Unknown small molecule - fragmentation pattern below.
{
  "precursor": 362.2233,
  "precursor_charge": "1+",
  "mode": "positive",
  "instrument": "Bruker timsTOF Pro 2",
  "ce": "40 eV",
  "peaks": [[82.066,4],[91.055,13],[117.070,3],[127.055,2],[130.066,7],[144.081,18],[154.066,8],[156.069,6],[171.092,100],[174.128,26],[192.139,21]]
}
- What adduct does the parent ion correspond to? [M+H]+
- Neutral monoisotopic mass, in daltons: 361.2154
- Precursor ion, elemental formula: C23H28N3O+
- Interpreted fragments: 192.139 C12H18NO+; 174.128 C12H16N+; 171.092 C11H11N2+
- Give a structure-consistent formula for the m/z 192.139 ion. C12H18NO+
- Neutral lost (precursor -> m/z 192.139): C11H10N2
- Which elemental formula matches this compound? C23H27N3O
- How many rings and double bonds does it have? 12
- Notes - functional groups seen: alcohol, tertiary amine, benzene ring, piperidine, pyrazole
- Putative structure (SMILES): Cc1cccc(-c2[nH]ncc2CN2CCCC(CO)(c3ccccc3)C2)c1
